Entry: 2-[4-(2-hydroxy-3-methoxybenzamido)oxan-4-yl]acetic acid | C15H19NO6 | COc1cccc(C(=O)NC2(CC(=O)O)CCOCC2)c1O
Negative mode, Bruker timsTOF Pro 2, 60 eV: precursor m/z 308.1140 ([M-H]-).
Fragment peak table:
# m/z|Abundance|label
151.0278|100|C7H5NO3-
108.0210|87|C6H4O2-
123.0327|9|C6H5NO2-
105.0222|4|C6H3NO-
133.0164|4|
134.0237|3|C7H4NO2-
80.0264|2|C5H4O-
Ion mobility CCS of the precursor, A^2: 180.3
